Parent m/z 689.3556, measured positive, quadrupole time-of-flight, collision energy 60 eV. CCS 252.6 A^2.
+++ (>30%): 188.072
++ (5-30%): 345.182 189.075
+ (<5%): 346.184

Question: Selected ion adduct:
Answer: [2M+H]+
Question: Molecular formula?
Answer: C19H24N2O4
Question: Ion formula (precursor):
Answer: C38H49N4O8+
Question: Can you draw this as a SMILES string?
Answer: O=C(O)CCC1CCCN(C(=O)c2ccc(N3CCCC3=O)cc2)C1
